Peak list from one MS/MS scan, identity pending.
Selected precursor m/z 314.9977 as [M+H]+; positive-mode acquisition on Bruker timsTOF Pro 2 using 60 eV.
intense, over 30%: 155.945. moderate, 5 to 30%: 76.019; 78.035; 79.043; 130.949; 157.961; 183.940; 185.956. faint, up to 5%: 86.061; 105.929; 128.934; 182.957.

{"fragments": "185.956 C6H5BrNO+; 157.961 C5H5BrN+; 155.945 C5H3BrN+", "formula": "C11H11BrN2O4", "smiles": "O=C(O)C1CN(C(=O)c2cncc(Br)c2)CCO1"}
